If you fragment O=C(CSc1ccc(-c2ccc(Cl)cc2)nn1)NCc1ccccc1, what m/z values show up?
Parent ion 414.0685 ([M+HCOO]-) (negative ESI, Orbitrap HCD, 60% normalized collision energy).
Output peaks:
44.9976   1.000
175.0310   0.039
199.0322   0.031
201.0214   0.285
205.9953   0.073
207.0027   0.070 [C12H3N2S-]
220.9934   0.074
235.0087   0.045
